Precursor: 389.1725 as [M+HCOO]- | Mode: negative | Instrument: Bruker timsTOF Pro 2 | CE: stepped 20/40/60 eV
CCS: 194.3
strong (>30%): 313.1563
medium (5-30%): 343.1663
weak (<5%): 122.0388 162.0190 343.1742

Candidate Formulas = C19H24N2O4 (+2.0 ppm), C13H25N6O3P (+5.0 ppm), C18H27F2O2P (+7.6 ppm); 52 CHNOPSFCl formulas within 10 ppm
Formula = C19H24N2O4
Precursor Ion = C20H25N2O6-
Fragments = 343.1663 C19H23N2O4-; 313.1563 C18H21N2O3-
Groups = alcohol; methoxy; urea; benzene ring
Name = 3-[(3,4-dimethoxyphenyl)methyl]-1-(1-hydroxy-2-phenylpropan-2-yl)urea
Smiles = c1ccc(C(C)(CO)NC(=O)NCc2ccc(OC)c(OC)c2)cc1
